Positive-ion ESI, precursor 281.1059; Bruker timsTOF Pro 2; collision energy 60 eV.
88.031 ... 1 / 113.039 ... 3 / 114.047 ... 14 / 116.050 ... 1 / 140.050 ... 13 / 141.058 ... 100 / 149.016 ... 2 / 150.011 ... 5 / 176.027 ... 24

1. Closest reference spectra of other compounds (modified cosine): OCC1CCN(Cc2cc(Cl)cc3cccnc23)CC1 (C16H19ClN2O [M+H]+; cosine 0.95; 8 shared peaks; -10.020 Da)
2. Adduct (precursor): [M+H]+
3. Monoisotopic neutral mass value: 280.0979
4. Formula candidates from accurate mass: C10H18FN2O4P (-0.7 ppm), C14H17ClN2O2 (+2.7 ppm), C12H22ClO3P (-3.2 ppm); 32 CHNOPSFCl formulas within 10 ppm
5. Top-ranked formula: C14H17ClN2O2
6. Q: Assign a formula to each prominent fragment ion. 176.027 C10H7ClN+; 141.058 C10H7N+; 140.050 C10H6N+
7. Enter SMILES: COCC(CO)NCc1ccc(Cl)c2cccnc12
